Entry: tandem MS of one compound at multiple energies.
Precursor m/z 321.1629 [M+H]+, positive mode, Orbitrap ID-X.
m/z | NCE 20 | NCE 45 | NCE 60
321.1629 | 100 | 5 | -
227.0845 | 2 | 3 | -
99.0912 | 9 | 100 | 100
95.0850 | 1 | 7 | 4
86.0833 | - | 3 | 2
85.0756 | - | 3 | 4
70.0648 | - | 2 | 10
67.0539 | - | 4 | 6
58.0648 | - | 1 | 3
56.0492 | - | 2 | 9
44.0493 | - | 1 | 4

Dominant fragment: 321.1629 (C17H25N2O2S+) at low energy, 99.0912 (C5H11N2+) at high energy.
Which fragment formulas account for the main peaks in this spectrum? 99.0912 C5H11N2+, 70.0648 C4H8N+. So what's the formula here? C17H24N2O2S. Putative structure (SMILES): O=S(=O)(c1ccccc1)N1CCN(CC2CC=CCC2)CC1.
